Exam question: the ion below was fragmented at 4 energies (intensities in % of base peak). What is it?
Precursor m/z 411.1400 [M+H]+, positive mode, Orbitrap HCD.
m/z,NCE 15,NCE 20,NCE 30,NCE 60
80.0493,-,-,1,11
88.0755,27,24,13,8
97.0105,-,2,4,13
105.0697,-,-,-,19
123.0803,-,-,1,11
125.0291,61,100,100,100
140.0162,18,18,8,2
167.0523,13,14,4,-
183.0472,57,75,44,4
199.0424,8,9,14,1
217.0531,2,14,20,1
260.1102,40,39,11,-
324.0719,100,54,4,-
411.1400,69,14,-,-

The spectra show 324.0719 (C15H18NO3S2+) as the strongest signal at low energy, with 125.0291 (C6H7NS+) taking its place at high energy.
FRAGMENTS: 324.0719 C15H18NO3S2+; 199.0424 C9H11O3S+; 183.0472 C9H11O2S+; 167.0523 C9H11OS+; 125.0291 C6H7NS+; 123.0803 C8H11O+; 105.0697 C8H9+; 97.0105 C5H5S+
FORMULA: C19H26N2O4S2
SMILES: COc1cc(C)c(C)cc1S(=O)(=O)NCC(c1cccs1)N1CCOCC1
